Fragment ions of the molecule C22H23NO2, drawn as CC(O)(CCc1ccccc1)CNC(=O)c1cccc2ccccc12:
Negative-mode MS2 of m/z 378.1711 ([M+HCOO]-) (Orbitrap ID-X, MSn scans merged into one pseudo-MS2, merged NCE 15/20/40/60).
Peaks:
S (30-100%) | 44.9976 / 182.0608 / 332.1650
M (5-30%) | 41.9983 / 147.0814 / 170.0610 / 184.0766 / 310.1013
W (0-5%) | 98.0246 / 127.0554 / 131.0501 / 156.0818 / 157.0657 / 226.0871
